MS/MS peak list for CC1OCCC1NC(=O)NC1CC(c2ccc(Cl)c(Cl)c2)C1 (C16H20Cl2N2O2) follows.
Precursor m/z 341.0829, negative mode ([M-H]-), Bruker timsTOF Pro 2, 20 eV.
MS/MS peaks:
+++ (>30%) at m/z 214.0201 [C10H10Cl2N-] 341.0840 [C16H19Cl2N2O2-].
++ (5-30%) at m/z 142.0872 [C7H12NO2-] 169.0968 [C8H13N2O2-] 240.0023.
+ (<5%) at m/z 212.0069.
